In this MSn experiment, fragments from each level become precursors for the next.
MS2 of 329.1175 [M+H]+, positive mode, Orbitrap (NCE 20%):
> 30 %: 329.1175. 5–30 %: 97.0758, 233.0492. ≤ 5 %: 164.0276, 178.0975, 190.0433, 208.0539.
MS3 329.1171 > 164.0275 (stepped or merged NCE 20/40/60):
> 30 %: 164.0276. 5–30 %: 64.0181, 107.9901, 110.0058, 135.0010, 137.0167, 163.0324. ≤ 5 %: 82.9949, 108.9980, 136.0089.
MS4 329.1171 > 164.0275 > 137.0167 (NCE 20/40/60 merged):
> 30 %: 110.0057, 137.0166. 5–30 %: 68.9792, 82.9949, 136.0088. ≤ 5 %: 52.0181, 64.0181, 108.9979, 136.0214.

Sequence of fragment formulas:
C15H17N6OS+ -(C8H11N3O)-> C7H6N3S+ -(CHN)-> C6H5N2S+
- Neutral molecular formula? C15H16N6OS
- Write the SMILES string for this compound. Cc1cc(C(=O)NC2CN(c3ncnc4ccsc34)C2)n(C)n1
